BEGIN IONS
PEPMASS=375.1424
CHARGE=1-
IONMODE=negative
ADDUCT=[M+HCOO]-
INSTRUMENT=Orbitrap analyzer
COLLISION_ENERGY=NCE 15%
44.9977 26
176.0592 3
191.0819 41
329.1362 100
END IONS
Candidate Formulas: C15H23F5S (+0.4 ppm), C12H27O8P (-0.5 ppm), C15H18N6O3 (+0.5 ppm), C10H27ClN6S2 (+4.5 ppm); 28 CHNOPSFCl formulas within 5 ppm
Formula: C15H18N6O3
Smiles: COc1cc2c(cc1NC(=O)NCc1cnn(C)n1)NC(=O)CC2
